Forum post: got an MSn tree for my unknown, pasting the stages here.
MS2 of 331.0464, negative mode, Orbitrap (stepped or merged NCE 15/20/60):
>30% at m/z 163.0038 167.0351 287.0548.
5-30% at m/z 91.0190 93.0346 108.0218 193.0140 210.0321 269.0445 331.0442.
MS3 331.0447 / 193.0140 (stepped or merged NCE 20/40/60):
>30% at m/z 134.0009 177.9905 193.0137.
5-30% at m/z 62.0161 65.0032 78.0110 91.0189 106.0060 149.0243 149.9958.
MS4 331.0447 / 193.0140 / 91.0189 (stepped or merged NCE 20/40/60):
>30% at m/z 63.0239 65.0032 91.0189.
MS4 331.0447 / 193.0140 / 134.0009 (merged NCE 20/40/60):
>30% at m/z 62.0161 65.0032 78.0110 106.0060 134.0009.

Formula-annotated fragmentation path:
C16H11O8-, minus C7H6O3 gives C9H5O5-, minus C3H2O4 gives C6H3O-
C16H11O8-, minus C7H6O3 gives C9H5O5-, minus C2H3O2 gives C7H2O3-
Which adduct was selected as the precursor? [M-H]-
MolecularFormula: C16H12O8
Write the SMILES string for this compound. c1(C(=O)OC)cc(O)c(C(=O)c2c(O)cccc2C(=O)O)c(O)c1
